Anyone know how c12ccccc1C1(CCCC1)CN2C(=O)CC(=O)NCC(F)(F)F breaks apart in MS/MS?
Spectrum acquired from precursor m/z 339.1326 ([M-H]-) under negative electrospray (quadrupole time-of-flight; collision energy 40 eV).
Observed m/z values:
68.997: 170 CF3-
102.017: 55 C4H2F2N-
105.994: 62
122.022: 1000 C4H3F3N-
126.000: 87 C5HFNO2-
146.006: 71 C5H2F2NO2-
166.012: 39 C5H3F3NO2-
172.114: 729
